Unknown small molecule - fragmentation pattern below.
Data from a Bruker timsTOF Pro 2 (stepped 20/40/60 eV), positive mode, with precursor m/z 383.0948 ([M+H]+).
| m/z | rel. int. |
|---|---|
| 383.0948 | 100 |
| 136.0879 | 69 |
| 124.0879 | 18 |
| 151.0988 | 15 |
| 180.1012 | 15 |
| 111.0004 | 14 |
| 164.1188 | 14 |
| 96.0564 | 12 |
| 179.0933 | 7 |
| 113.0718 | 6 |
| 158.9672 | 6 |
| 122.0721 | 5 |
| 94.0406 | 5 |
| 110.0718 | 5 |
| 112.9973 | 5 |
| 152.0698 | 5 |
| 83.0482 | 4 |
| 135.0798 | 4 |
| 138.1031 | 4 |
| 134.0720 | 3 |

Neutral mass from [M+H]+: 383.0948 - 1.0073 = 382.0875 Da.
Accurate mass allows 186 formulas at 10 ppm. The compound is C16H19ClN4O3S (+2.3 ppm, 9 rings plus double bonds).
Explained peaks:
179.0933 C8H11N4O+, loss of C8H9ClO2S
164.1188 C9H14N3+, loss of C7H6ClNO3S
158.9672 C6H4ClOS+, loss of C10H16N4O2
124.0879 C6H10N3+, loss of C10H10ClNO3S
122.0721 C6H8N3+, loss of C10H12ClNO3S
113.0718 C5H9N2O+, loss of C11H11ClN2O2S
111.0004 C6H4Cl+, loss of C10H16N4O3S
96.0564 C4H6N3+, loss of C12H14ClNO3S
94.0406 C4H4N3+, loss of C12H16ClNO3S
Substructure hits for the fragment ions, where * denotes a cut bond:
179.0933 *NC1CCCN(c2ccnn2*)C1=O
124.0879 *CN(*)c1ccnn1CC
122.0721 *CN(*)c1ccnn1CC
113.0718 *NC1CCCN(*)C1=O
Result: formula C16H19ClN4O3S, SMILES CCn1nccc1N1CCCC(NS(=O)(=O)c2cccc(Cl)c2)C1=O
